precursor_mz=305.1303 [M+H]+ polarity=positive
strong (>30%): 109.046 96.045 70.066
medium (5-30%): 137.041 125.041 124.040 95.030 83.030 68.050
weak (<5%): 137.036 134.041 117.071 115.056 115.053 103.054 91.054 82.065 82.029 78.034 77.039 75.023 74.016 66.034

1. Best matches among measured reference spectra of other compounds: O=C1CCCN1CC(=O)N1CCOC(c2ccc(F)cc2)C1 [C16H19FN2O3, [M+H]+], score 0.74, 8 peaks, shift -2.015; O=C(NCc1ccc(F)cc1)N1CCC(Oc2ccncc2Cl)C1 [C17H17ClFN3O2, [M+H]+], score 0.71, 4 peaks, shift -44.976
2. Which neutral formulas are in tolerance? C16H17FN2O3 (+2.3 ppm), C10H19F3N2O5 (-5.2 ppm), C9H20N8S2 (-7.3 ppm), C12H23ClF2O4 (-7.5 ppm), C11H20N4O4S (+8.2 ppm); 43 CHNOPSFCl formulas within 10 ppm
3. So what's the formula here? C16H17FN2O3
4. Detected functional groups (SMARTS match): amide, benzene ring, pyrrolidine, aryl fluoride
5. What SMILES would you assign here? Cc1cc(CC(=O)N2CCC(Oc3cccc(F)c3)C2)no1
6. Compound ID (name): 1-[3-(3-fluorophenoxy)pyrrolidin-1-yl]-2-(5-methyl-1,2-oxazol-3-yl)ethan-1-one
7. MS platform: Bruker timsTOF Pro 2
8. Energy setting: 60 eV
9. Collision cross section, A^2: 171.7
